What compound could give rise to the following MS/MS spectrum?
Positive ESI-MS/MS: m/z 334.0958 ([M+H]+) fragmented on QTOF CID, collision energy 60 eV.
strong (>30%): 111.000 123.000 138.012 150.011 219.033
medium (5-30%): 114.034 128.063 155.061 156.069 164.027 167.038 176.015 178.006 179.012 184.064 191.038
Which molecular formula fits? C16H16ClN3O3. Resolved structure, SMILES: Cc1nn(-c2ccc(Cl)cc2)cc1C(=O)N1CCCC1C(=O)O.
